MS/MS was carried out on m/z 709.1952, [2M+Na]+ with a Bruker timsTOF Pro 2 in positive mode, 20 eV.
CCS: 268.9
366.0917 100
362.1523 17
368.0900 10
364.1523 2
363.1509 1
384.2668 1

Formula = C14H21N3O3S2
